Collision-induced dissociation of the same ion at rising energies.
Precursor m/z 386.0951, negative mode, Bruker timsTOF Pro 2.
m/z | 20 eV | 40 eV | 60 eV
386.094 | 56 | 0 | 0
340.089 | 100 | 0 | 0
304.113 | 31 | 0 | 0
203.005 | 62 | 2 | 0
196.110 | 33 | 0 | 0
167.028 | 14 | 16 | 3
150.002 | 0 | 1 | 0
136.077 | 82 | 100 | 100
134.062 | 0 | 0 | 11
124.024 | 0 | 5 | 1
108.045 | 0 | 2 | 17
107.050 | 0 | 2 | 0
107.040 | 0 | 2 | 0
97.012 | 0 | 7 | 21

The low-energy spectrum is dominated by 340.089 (C15H19ClN3O2S-), the high-energy spectrum by 136.077 (C8H10NO-).
{"adduct": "[M+HCOO]-", "fragments": "340.089 C15H19ClN3O2S-, 304.113 C15H18N3O2S-, 203.005 C7H8ClN2OS-, 196.110 C9H14N3O2-, 167.028 C7H7N2OS-, 136.077 C8H10NO-, 134.062 C8H8NO-, 108.045 C6H6NO-", "formula": "C15H20ClN3O2S", "smiles": "O=C1CC2(NC(=O)NCCc3ccc(Cl)s3)CCCCC2N1", "name": "rac-1-[(3aR,7aS)-2-oxo-octahydro-1H-indol-3a-yl]-3-[2-(5-chlorothiophen-2-yl)ethyl]urea"}
